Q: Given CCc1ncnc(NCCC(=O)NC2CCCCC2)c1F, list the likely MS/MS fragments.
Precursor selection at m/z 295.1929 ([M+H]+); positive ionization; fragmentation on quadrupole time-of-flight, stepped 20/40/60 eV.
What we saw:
mz, intensity, assignment
295.1938, 100, C15H24FN4O+
154.0784, 90, C7H9FN3+
195.1048, 13, C9H12FN4+
139.0546, 11, 
142.0782, 10, C6H9FN3+
112.0438, 6, C5H5FN2+
127.0585, 4, 
126.0594, 3, C6H7FN2+
